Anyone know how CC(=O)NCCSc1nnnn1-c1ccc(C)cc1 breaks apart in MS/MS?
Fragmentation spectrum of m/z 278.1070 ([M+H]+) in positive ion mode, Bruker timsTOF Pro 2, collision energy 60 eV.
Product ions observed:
mz 76.0208 intens 4 [C2H6NS+]
mz 77.0384 intens 6 [C6H5+]
mz 79.0542 intens 6 [C6H7+]
mz 86.0601 intens 100 [C4H8NO+]
mz 91.0543 intens 15 [C7H7+]
mz 106.0658 intens 5
mz 107.0733 intens 3
mz 131.0608 intens 10
